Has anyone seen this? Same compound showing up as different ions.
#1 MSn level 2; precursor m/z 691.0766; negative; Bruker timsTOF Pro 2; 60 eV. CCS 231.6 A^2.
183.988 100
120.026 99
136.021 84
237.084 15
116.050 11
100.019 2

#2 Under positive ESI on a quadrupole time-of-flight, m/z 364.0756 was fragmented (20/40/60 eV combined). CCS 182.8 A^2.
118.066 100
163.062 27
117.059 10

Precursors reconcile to 346.0419 from 691.0766 as [2M-H]-, 346.0418 from 364.0756 as [M+NH4]+.
Formula: C16H11FN2O4S
Can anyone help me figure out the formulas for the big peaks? from the [M+NH4]+ precursor, 163.062 C9H9NO2+, 118.066 C8H8N+
Structure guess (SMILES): N#Cc1ccc(S(=O)(=O)N2c3ccccc3CC2C(=O)O)cc1F
